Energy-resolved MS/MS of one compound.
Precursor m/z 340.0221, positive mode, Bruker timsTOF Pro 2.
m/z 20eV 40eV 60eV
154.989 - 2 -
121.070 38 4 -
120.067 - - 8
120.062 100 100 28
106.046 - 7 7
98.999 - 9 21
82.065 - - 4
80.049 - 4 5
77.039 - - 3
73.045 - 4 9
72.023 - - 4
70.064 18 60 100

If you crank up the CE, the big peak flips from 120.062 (C5H8F2N+) to 70.064 (C4H8N+).
ADDUCT	[M+H]+
FRAGMENTS	120.062 C5H8F2N+; 70.064 C4H8N+
FORMULA	C12H12ClF2NO4S
SMILES	O=C(O)c1cc(Cl)cc(S(=O)(=O)N(CC(F)F)C2CC2)c1
